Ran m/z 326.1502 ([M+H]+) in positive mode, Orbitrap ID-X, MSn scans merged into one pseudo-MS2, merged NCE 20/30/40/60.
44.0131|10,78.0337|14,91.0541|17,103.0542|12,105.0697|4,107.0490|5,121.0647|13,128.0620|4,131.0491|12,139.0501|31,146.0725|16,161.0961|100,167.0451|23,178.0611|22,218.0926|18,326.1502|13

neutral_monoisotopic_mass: 325.1426
Formula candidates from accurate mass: C18H19N3O3 (+0.9 ppm), C12H25Cl2N5O (-2.1 ppm), C15H20FN3O4 (-2.6 ppm), C12H20N7O2P (+4.0 ppm), C13H28ClN3S2 (+4.9 ppm); 20 CHNOPSFCl formulas within 5 ppm
Which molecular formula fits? C18H19N3O3
Which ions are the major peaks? 218.0926 C11H12N3O2+, 178.0611 C8H8N3O2+, 161.0961 C11H13O+
What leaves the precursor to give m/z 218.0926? C7H8O
Can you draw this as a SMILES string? COc1ccc(C2CCN(C(=O)c3ccc(C(N)=O)cn3)C2)cc1
